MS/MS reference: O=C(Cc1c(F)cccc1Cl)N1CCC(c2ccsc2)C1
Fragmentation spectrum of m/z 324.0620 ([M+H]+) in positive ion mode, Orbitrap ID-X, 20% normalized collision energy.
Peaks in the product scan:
324.0616   1000 = C16H16ClFNOS+
154.0682   343 = C8H12NS+
143.0059   25 = C7H5ClF+
137.0418   47 = C8H9S+
